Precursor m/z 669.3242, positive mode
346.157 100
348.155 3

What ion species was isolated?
[2M+Na]+
What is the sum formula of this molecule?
C16H25N3O2S
Instrument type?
Bruker timsTOF Pro 2
Collision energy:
40 eV
Collision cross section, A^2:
251.6
